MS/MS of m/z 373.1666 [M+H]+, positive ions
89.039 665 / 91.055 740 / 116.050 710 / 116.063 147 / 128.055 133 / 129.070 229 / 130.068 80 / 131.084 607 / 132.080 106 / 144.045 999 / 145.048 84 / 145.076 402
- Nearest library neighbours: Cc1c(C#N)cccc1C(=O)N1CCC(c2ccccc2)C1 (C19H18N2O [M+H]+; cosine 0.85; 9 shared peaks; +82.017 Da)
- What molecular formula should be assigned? C22H20N4O2
- Resolved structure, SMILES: O=C(NCc1nc(C2CCCc3ccccc32)no1)c1cc2ccccc2[nH]1
- Instrument: Bruker timsTOF Pro 2
- CE: 60 eV
- Collision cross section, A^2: 190.1
